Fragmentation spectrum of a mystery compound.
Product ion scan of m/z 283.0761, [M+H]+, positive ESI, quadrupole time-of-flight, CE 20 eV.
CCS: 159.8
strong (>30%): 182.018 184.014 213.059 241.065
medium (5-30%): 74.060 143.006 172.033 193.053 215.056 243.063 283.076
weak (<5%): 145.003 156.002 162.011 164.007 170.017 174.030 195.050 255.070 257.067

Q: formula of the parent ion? C12H13ClFN4O+. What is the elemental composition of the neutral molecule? C12H12ClFN4O. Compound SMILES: CC(=O)N(C)Cc1cn(-c2ccc(Cl)cc2F)nn1.
